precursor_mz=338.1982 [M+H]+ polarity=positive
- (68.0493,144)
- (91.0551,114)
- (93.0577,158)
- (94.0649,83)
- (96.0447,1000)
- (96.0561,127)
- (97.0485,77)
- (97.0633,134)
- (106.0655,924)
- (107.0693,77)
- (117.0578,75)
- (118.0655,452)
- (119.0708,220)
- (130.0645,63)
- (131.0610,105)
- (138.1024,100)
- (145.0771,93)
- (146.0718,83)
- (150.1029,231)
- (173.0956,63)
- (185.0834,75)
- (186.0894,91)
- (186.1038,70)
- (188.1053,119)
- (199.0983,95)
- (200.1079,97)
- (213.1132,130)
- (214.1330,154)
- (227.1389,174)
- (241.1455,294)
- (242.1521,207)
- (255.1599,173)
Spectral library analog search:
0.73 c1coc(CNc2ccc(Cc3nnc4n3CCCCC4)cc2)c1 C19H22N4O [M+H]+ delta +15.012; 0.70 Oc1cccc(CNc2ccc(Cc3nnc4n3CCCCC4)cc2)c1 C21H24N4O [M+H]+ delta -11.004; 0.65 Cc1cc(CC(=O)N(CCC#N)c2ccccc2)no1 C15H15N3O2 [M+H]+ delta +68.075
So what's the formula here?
C19H23N5O
Compute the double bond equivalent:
11
Report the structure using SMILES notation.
Cc1cc(CNc2ccc(Cc3nnc4n3CCCCC4)cc2)on1
Which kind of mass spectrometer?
Bruker timsTOF Pro 2
Collision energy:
60 eV
Collision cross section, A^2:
182.1
